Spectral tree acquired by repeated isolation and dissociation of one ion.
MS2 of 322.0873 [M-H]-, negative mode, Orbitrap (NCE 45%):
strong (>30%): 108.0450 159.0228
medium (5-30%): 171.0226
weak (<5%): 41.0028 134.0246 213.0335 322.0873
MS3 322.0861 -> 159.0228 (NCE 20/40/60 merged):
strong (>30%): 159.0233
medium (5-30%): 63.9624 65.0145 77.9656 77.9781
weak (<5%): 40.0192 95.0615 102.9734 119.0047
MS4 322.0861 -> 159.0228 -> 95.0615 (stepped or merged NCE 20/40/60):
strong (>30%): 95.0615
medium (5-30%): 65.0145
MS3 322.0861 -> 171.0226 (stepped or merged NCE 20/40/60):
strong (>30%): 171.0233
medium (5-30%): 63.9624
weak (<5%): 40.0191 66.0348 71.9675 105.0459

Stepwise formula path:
C14H16N3O4S- -(C9H9NO2)-> C5H7N2O2S- -(O2S)-> C5H7N2-
C14H16N3O4S- -(C8H9NO2)-> C6H7N2O2S-
Q: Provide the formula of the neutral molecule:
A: C14H17N3O4S
Q: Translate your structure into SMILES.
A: CC1=NS(=O)(=O)NC(C)=C1CCC(=O)Nc1ccc(O)cc1
